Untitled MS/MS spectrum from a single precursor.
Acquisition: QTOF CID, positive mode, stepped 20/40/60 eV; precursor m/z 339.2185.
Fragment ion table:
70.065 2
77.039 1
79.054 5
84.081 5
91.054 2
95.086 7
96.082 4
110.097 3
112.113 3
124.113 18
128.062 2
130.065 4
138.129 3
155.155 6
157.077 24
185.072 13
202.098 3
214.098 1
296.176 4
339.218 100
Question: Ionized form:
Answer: [M+H]+
Question: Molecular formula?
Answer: C20H26N4O
Question: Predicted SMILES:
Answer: CN1CCCC1C1CCCN1C(=O)Cc1ccc(-n2cccn2)cc1
Question: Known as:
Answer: 1-{1'-methyl-[2,2'-bipyrrolidin]-1-yl}-2-[4-(1H-pyrazol-1-yl)phenyl]ethan-1-one
